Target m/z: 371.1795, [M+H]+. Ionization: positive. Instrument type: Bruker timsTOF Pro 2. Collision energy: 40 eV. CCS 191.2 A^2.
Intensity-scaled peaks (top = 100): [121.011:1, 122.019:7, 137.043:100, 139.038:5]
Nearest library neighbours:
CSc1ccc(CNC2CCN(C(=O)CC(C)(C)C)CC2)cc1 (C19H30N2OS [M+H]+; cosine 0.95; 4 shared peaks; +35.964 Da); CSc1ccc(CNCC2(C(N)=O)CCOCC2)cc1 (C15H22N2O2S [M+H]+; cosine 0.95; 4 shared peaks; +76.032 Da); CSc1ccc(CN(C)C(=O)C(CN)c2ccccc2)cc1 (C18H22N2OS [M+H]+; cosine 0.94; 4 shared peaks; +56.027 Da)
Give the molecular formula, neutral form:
C21H26N2O2S
Formula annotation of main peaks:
137.043 C8H9S+, 122.019 C7H6S+
Resolved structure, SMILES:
COc1ccc2c(c1)CCCN2C(=O)CN(C)Cc1ccc(SC)cc1
